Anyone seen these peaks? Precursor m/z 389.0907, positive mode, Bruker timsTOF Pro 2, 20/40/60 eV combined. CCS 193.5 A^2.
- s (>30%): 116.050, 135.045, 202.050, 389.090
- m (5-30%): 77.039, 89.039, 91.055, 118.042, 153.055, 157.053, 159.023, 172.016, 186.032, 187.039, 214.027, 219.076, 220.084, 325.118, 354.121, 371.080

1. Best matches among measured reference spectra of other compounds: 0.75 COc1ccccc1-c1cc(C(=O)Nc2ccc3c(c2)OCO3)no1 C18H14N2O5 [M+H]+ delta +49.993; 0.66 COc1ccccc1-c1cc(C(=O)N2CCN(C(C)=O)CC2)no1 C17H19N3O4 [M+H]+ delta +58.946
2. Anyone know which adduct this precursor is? [M+H]+
3. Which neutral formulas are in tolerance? C12H22ClF5N2S2 (+0.3 ppm), C19H17ClN2O5 (+2.1 ppm), C11H14F2N10S2 (+5.6 ppm); 186 CHNOPSFCl formulas within 10 ppm
4. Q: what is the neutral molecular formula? C19H17ClN2O5
5. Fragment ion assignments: 202.050 C11H8NO3+, 135.045 C8H7O2+, 116.050 C8H6N+
6. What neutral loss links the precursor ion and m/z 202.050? C8H10ClNO2
7. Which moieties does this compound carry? amide, methoxy, benzene ring, aryl chloride
8. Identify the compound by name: N-(2-chloro-4,5-dimethoxyphenyl)-5-(2-methoxyphenyl)-1,2-oxazole-3-carboxamide
9. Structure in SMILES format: COc1cc(Cl)c(NC(=O)c2cc(-c3ccccc3OC)on2)cc1OC
